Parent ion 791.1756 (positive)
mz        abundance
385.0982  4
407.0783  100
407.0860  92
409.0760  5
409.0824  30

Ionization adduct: [2M+Na]+. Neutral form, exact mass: 384.0926. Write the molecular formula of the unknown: C15H20N4O4S2. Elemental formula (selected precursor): C30H40N8NaO8S4+. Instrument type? Bruker timsTOF Pro 2. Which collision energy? 20 eV. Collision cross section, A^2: 263.3.
